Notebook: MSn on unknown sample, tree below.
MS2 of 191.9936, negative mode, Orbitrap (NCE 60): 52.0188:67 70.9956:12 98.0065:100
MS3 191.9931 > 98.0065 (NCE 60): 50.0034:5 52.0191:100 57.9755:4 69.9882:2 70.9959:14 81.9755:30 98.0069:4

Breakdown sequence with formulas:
C6H4F2NO2S- -(C2F2O2)-> C4H4NS-
1. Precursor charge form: [M-H]-
2. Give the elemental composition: C6H5F2NO2S
3. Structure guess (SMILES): Cc1csc(C(F)(F)C(=O)O)n1
4. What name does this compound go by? 2,2-difluoro-2-(4-methyl-1,3-thiazol-2-yl)acetic acid
